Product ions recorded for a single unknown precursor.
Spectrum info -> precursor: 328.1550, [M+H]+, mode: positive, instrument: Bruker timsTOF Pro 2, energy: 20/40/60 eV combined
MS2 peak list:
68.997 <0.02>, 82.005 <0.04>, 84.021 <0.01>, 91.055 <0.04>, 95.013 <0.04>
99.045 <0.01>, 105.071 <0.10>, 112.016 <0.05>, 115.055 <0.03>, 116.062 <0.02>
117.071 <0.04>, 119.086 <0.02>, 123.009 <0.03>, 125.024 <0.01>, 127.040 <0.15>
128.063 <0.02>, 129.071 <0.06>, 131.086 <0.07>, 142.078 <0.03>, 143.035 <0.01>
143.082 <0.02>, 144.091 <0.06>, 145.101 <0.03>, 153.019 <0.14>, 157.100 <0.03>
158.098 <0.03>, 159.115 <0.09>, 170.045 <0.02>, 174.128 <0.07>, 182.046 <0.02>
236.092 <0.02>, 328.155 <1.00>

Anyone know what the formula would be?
C19H21NO4
Putative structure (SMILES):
COc1coc(C(=O)N2CCC(C)(c3ccc(C)cc3)C2)cc1=O
